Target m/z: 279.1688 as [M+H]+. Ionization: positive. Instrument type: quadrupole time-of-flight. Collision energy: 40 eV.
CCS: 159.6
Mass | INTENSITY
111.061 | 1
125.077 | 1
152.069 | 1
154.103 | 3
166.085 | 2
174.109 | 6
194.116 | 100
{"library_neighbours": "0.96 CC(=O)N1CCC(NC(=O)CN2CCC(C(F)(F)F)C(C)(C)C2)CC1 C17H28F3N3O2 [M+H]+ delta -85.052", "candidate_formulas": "C15H25ClF2 (+0.9 ppm), C13H21F3N2O (+3.3 ppm), C8H22N8OS (-7.9 ppm), C6H18F4N8 (+8.9 ppm); 14 CHNOPSFCl formulas within 10 ppm", "formula": "C13H21F3N2O", "fragments": "194.116 C9H15F3N+, 174.109 C9H14F2N+, 154.103 C9H13FN+", "smiles": "CC1(C)CN(CC(=O)NC2CC2)CCC1C(F)(F)F"}
